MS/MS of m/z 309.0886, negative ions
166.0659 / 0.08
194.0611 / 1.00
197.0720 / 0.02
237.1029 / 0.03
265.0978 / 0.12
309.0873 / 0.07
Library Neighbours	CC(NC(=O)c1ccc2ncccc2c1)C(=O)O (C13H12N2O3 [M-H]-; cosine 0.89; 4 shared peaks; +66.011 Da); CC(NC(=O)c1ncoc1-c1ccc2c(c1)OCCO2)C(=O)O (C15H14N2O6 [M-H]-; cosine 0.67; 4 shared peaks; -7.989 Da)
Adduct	[M-H]-
Formula	C17H14N2O4
Fragments	265.0978 C16H13N2O2-; 194.0611 C13H8NO-; 166.0659 C12H8N-
Neutral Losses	CO2 (carbon dioxide) to 265.0978
Rdbe	12
Smiles	CC(NC(=O)c1cc(-c2ccco2)nc2ccccc12)C(=O)O
Instrument	Bruker timsTOF Pro 2
Collision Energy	20/40/60 eV combined
Ccs	255.4
